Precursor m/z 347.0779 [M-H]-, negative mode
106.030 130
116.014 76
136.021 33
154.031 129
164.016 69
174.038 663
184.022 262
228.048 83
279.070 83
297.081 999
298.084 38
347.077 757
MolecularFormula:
C13H12F4N4O3
Functional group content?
amide; benzene ring
Elucidated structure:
n1cncn1C(C)C(=O)Nc1ccc(OC(F)F)cc1OC(F)F
Can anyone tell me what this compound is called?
N-[2,4-bis(difluoromethoxy)phenyl]-2-(1H-1,2,4-triazol-1-yl)propanamide
Instrument:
Bruker timsTOF Pro 2
Which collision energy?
stepped 20/40/60 eV
CCS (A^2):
170.2
